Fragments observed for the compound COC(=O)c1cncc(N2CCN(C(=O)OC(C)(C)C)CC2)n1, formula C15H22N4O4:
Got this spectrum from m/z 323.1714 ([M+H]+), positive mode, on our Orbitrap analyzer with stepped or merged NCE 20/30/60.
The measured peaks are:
56.049 4 C3H6N+
57.070 8 C4H9+
107.060 2
109.076 19 C6H9N2+
110.084 47 C6H10N2+
120.056 6 C6H6N3+
134.071 3 C7H8N3+
136.087 7 C7H10N3+
163.098 71 C8H11N4+
180.077 7 C8H10N3O2+
181.108 12 C8H13N4O+
189.077 2 C9H9N4O+
191.093 2 C9H11N4O+
209.103 16 C9H13N4O2+
223.119 100 C10H15N4O2+
249.098 3 C11H13N4O3+
267.109 70 C11H15N4O4+
323.171 6 C15H23N4O4+
